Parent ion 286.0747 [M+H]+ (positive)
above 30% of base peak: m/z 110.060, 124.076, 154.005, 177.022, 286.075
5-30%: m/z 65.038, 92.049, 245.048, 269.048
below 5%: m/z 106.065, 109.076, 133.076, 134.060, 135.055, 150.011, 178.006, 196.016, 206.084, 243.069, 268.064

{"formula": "C15H12ClN3O", "neutral_losses": "H3N (ammonia) to 269.048", "groups": "benzene ring, pyridine, pyrimidine, aryl chloride", "smiles": "Cc1ccc(-n2c(C)nc3cc(Cl)ccc3c2=O)nc1", "instrument": "Orbitrap ID-X", "collision_energy": "45% (normalized)"}
